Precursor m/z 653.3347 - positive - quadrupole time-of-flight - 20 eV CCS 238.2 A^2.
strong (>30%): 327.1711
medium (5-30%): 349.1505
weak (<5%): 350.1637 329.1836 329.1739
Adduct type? [2M+H]+
Neutral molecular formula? C19H22N2O3
Product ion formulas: 327.1711 C19H23N2O3+
Degree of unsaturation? 10
